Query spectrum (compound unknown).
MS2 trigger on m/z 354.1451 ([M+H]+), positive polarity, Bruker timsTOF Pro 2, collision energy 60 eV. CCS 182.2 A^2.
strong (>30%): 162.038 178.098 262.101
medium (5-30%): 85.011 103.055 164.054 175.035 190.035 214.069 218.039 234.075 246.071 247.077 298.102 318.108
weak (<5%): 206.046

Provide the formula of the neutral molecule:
C17H21F2N3OS
Deduced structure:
CCc1n[nH]c(=O)c(-c2nc(C3CCC(F)(F)CC3)cs2)c1CC
